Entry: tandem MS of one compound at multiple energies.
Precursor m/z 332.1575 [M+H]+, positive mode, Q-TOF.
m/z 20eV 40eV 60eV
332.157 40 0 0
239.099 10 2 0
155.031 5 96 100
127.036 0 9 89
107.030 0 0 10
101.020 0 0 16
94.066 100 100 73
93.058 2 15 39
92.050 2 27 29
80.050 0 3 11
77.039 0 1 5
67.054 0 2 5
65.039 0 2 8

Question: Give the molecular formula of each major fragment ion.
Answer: 155.031 C8H5F2O+, 127.036 C7H5F2+, 107.030 C7H4F+, 93.058 C6H7N+, 92.050 C6H6N+, 80.050 C5H6N+
Question: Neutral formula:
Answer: C18H19F2N3O
Question: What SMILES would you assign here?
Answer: Cc1cc(F)c(C(=O)N2CCN(Cc3cccnc3)CC2)cc1F
